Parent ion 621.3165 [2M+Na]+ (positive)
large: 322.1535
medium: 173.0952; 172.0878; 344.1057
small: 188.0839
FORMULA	C17H21N3O2
FRAGMENTS	322.1535 C17H21N3NaO2+
NAME	2-(cyclopropylmethyl)-N-[2-(dimethylamino)phenyl]-N-methyl-1,3-oxazole-4-carboxamide
SMILES	CN(C)c1ccccc1N(C)C(=O)c1coc(CC2CC2)n1
INSTRUMENT	Bruker timsTOF Pro 2
COLLISION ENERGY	60 eV
CCS	249.7
